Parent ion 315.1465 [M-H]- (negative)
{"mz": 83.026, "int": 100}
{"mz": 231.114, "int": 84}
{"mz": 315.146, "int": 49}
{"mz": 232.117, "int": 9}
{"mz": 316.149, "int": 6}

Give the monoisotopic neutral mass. 316.1535
Formula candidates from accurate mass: C16H20N4O3 (+0.7 ppm), C10H26Cl2N6O (-2.3 ppm), C14H17FN8 (-7.1 ppm), C8H25ClN8OS (-7.2 ppm), C11H26FN2O5P (-8.1 ppm); 38 CHNOPSFCl formulas within 10 ppm
Which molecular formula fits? C16H20N4O3
Write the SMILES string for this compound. Cc1nc(C2(NC(=O)c3ccc(O)nc3)CCCCCC2)no1
Molecule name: 6-hydroxy-N-[1-(5-methyl-1,2,4-oxadiazol-3-yl)cycloheptyl]pyridine-3-carboxamide
Instrument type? Bruker timsTOF Pro 2
Which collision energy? 20 eV
CCS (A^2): 185.5
